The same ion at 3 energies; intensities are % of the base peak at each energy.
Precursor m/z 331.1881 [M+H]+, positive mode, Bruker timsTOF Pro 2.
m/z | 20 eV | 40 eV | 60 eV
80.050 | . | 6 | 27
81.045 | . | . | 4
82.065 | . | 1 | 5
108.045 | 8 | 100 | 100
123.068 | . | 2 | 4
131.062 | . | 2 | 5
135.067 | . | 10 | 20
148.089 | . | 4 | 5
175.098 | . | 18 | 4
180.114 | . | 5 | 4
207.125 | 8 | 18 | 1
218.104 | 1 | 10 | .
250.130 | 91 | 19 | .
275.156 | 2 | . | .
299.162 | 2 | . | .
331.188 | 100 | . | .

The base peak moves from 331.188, C16H23N6O2+, at the lowest energy to 108.045, C6H6NO+, at the highest.
Formula: C16H22N6O2
Smiles: COC1CC(CNC(=O)c2cccn2C)N(c2cc(N)ncn2)C1
